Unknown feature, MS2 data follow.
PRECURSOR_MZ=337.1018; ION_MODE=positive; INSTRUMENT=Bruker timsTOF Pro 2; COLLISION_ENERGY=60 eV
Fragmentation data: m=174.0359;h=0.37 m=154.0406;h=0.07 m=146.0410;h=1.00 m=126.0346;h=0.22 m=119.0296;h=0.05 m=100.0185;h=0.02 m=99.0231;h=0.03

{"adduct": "[M+H]+", "neutral_mass": "336.0944", "precursor_ion": "C16H18FN2O3S+", "fragments": "174.0359 C10H5FNO+; 146.0410 C9H5FN+", "formula": "C16H17FN2O3S", "rdbe": "9", "groups": "amide, sulfone, benzene ring, pyridine, aryl fluoride", "smiles": "CC1CCN(C(=O)c2cc(F)cc3cccnc23)CCS1(=O)=O"}
